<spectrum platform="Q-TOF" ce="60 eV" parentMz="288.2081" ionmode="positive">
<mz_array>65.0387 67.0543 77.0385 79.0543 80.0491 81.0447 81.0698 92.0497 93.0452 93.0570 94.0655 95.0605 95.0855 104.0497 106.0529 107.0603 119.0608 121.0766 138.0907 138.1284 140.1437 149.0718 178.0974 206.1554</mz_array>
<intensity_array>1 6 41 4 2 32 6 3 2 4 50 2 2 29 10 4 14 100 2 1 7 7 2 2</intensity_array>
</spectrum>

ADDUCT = [M+H]+
FRAGMENTS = 121.0766 C7H9N2+; 94.0655 C6H8N+; 77.0385 C6H5+
FORMULA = C17H25N3O
GROUPS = amide; pyrrolidine; imidazole
SMILES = O=C(C1CCn2cncc2C1)N1CCC(C2CCCC2)C1
NAME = 3-cyclopentyl-1-{5H,6H,7H,8H-imidazo[1,5-a]pyridine-7-carbonyl}pyrrolidine
